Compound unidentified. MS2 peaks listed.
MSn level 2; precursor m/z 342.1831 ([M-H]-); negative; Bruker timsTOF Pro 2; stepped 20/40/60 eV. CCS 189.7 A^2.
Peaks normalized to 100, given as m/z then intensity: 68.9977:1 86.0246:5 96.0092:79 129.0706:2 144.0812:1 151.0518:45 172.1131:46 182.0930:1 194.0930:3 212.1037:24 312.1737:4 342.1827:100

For [M-H]- the neutral molecule weighs 342.1831 + 1.0073 = 343.1904.
Of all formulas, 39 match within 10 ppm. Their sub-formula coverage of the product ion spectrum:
C16H26FN3O4 -1.0 ppm, 100%
C19H25N3O3 +2.3 ppm, 100%
C17H30NO4P -2.5 ppm, 100%
C13H26N7O2P +5.3 ppm, 100%
C12H22FN9O2 +6.8 ppm, 100%
Rather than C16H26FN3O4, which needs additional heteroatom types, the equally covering C19H25N3O3 is selected (+2.3 ppm, RDBE 9).
Formulas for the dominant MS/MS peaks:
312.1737 C18H22N3O2-, loss of formaldehyde (CH2O)
212.1037 C9H14N3O3-, loss of C10H10
194.0930 C9H12N3O2-, loss of C10H12O
172.1131 C12H14N-, loss of C7H10N2O3
151.0518 C7H7N2O2-, loss of C12H17NO
96.0092 C4H2NO2-, loss of C15H22N2O
86.0246 C3H4NO2-, loss of C16H20N2O
Each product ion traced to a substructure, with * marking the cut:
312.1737 *CN(C(=O)NCc1cc(CC)no1)C1CCCc2ccccc21
212.1037 *N(CCO)C(=O)NCc1cc(CC)no1
194.0930 *CCN(*)C(=O)NCc1cc(CC)no1
172.1131 *CCN(*)C1CCCc2ccccc21
ID: CCc1cc(CNC(=O)N(CCO)C2CCCc3ccccc32)on1  FORMULA: C19H25N3O3
